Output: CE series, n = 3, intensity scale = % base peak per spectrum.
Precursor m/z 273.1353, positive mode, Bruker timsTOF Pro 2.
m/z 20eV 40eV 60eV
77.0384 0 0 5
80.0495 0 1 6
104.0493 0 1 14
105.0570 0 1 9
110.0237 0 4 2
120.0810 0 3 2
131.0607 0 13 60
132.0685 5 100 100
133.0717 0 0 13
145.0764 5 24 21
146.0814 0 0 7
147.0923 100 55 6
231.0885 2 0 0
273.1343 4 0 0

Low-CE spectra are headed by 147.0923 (C9H11N2+); high-CE spectra are headed by 132.0685 (C8H8N2+).
Note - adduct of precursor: [M+H]+. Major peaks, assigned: 147.0923 C9H11N2+, 145.0764 C9H9N2+, 132.0685 C8H8N2+, 131.0607 C8H7N2+, 104.0493 C7H6N+. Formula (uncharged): C14H16N4O2. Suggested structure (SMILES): Cc1ccnc(C(NC(=O)c2cc(C)on2)C2CC2)n1.
